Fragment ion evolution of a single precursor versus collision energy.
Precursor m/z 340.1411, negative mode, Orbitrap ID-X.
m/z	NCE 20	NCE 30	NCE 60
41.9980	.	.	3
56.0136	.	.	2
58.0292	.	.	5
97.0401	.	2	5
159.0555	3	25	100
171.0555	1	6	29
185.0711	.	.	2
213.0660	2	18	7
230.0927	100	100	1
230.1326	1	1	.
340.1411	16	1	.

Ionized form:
[M-H]-
Neutral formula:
C17H19N5O3
Structure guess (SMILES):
c1(CCCC(=O)NCCc2nc(C)no2)nc(=O)c2ccccc2[nH]1
